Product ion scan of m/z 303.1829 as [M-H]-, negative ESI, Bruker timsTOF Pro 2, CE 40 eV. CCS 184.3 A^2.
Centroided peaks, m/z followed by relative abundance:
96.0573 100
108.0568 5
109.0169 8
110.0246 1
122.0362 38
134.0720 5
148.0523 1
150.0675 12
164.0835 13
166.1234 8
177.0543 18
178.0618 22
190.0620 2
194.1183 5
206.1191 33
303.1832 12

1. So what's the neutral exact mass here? 304.1899
2. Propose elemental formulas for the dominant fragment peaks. 206.1191 C12H16NO2-; 178.0618 C8H8N3O2-; 177.0543 C8H7N3O2-; 166.1234 C10H16NO-; 164.0835 C8H10N3O-; 150.0675 C7H8N3O-; 122.0362 C5H4N3O-; 96.0573 C4H6N3-
3. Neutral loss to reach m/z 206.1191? C4H7N3
4. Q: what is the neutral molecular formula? C16H24N4O2
5. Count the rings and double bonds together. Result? 7
6. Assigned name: 1-cycloheptyl-N-(3-methyl-1H-pyrazol-5-yl)-5-oxopyrrolidine-3-carboxamide
7. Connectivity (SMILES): Cc1cc(NC(=O)C2CC(=O)N(C3CCCCCC3)C2)[nH]n1
